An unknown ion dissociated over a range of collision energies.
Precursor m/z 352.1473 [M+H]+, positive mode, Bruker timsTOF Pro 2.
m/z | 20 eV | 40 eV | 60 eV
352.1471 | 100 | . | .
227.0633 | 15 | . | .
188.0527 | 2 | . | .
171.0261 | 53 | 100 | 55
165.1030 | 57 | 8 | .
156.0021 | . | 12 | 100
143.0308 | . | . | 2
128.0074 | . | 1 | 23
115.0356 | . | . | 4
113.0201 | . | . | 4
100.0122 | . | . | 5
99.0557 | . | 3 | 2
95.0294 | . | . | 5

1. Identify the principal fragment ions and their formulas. 171.0261 C8H5F2O2+
2. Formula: C17H19F2N3O3
3. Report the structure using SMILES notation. COc1c(F)ccc(F)c1C(=O)NC1CCC(Cc2nnc(C)o2)C1
4. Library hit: 3,6-difluoro-2-methoxy-N-[(1S,3R)-3-[(5-methyl-1,3,4-oxadiazol-2-yl)methyl]cyclopentyl]benzamide
